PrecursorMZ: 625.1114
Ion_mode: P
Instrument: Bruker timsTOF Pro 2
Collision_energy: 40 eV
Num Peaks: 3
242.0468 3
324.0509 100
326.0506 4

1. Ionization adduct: [2M+Na]+
2. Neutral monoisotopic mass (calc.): 301.0620
3. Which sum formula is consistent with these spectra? C12H15NO6S
4. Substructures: carboxylic acid; sulfonamide; benzene ring
5. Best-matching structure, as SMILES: O=C(O)CCNS(=O)(=O)c1ccc2c(c1)OCCCO2
